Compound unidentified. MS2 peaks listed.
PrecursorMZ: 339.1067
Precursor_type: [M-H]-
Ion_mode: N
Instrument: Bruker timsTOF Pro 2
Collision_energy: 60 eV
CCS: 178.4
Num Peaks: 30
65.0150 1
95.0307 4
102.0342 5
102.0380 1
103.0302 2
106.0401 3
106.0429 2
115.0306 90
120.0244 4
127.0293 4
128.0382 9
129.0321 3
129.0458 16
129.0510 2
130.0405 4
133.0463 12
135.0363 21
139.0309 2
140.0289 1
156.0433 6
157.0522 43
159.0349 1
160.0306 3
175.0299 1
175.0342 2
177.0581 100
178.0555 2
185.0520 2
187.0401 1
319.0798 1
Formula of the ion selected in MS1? C18H13F2N4O-
What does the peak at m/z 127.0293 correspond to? C8H3N2-
Elemental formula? C18H14F2N4O
Substructures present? amide, benzene ring, aryl fluoride
Name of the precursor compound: (1R,2R)-N-[3-fluoro-2-(1H-1,2,4-triazol-3-yl)phenyl]-2-(4-fluorophenyl)cyclopropane-1-carboxamide
Propose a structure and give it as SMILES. O=C(Nc1cccc(F)c1-c1nc[nH]n1)C1CC1c1ccc(F)cc1
